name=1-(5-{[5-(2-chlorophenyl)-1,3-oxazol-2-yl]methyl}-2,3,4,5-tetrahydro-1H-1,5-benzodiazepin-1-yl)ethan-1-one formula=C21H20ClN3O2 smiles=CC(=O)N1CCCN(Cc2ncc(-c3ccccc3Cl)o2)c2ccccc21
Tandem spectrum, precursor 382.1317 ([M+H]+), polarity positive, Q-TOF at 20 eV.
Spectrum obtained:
137.0161 6
148.1006 7
161.1082 5
192.0219 61
203.1188 15
340.1214 58
364.1227 5
382.1322 100
CCS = 188.3
